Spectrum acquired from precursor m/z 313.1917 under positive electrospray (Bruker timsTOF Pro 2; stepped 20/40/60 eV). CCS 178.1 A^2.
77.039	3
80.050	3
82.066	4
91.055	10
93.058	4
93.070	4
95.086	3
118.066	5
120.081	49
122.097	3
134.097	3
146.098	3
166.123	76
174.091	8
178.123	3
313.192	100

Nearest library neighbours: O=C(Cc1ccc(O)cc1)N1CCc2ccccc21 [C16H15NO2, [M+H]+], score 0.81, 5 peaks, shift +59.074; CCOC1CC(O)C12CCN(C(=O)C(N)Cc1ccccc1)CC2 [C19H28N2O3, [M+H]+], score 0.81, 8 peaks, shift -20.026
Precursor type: [M+H]+
What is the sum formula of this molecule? C19H24N2O2
Rings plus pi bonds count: 9
functional_groups: lactam; tertiary amine; benzene ring; pyrrolidine
In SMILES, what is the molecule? Cc1ccc(N2CCC(N3CC4C5CCC(O5)C4C3)C2=O)cc1
